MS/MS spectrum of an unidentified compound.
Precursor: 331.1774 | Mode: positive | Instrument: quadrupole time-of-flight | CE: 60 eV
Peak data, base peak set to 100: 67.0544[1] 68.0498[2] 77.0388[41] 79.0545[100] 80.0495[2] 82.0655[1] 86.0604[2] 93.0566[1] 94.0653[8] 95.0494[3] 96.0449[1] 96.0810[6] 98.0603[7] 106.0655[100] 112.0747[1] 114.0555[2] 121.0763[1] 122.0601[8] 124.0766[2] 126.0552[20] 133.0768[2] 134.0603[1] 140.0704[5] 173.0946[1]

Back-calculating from [M+H]+, 331.1774 - 1.0073 yields a neutral mass of 330.1701 Da.
Searched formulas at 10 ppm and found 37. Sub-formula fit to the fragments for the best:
C14H23FN4O4 -0.6 ppm, 100%
C10H22N10OS +0.7 ppm, 100%
C15H27N2O4P -2.2 ppm, 100%
C17H22N4O3 +2.8 ppm, 100%
Fragment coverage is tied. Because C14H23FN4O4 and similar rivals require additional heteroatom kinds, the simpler C17H22N4O3 is chosen (+2.8 ppm; RDBE 9).
Assign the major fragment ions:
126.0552 C6H8NO2+, loss of C11H15N3O
122.0601 C7H8NO+, loss of C10H15N3O2
106.0655 C7H8N+, loss of C10H15N3O3
94.0653 C6H8N+, loss of C11H15N3O3
77.0388 C6H5+, loss of C11H18N4O3
Structural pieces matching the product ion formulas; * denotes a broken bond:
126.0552 *CC(CC(*)=O)C(=O)NC
122.0601 *Cc1cccc(C(*)=O)n1
106.0655 *c1cccc(CC)n1
94.0653 *Cc1cccc(*)n1
Confirmed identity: 1-[1-(6-ethylpyridine-2-carbonyl)azetidin-3-yl]-N-methyl-5-oxopyrrolidine-3-carboxamide, C17H22N4O3, c1(C(=O)N2CC(N3CC(C(=O)NC)CC3=O)C2)cccc(CC)n1
